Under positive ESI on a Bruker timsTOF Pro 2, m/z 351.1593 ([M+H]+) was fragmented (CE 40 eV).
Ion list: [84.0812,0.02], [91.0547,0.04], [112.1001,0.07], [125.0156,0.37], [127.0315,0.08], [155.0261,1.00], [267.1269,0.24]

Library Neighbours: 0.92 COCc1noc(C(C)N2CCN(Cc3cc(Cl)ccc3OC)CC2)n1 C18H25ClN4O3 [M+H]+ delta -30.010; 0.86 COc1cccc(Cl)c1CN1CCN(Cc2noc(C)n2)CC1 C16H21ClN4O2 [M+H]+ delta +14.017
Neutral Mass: 350.1510
Formula: C17H23ClN4O2
Precursor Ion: C17H24ClN4O2+
Fragments: 267.1269 C14H20ClN2O+; 155.0261 C8H8ClO+; 125.0156 C7H6Cl+
Name: 1-[(5-chloro-2-methoxyphenyl)methyl]-4-[1-(3-methyl-1,2,4-oxadiazol-5-yl)ethyl]piperazine
Smiles: COc1ccc(Cl)cc1CN1CCN(C(C)c2nc(C)no2)CC1
